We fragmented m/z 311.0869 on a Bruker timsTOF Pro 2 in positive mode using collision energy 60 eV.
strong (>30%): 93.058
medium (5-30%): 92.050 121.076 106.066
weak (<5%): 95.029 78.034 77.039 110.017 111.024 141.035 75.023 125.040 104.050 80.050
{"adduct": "[M+H]+", "formula": "C14H15FN2O3S", "smiles": "COc1ccc(S(=O)(=O)NCCc2cccnc2)cc1F"}
